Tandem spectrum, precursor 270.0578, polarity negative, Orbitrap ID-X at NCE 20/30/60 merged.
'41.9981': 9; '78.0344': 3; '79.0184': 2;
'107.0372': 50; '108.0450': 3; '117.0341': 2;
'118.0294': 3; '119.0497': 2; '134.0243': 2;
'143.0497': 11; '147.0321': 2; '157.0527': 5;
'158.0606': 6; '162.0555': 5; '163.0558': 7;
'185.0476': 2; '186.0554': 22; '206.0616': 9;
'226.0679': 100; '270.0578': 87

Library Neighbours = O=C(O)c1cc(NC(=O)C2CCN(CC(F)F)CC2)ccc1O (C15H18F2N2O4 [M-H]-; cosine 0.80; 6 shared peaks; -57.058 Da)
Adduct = [M-H]-
Neutral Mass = 271.0656
Formula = C12H11F2NO4
Fragments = 226.0679 C11H10F2NO2-; 206.0616 C11H9FNO2-; 186.0554 C11H8NO2-; 162.0555 C9H8NO2-; 158.0606 C10H8NO-; 157.0527 C10H7NO-; 107.0372 C6H5NO-; 41.9981 CNO-
Smiles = O=C(O)c1cc(NC(=O)C2CC(F)(F)C2)ccc1O
Name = 5-(3,3-difluorocyclobutaneamido)-2-hydroxybenzoic acid
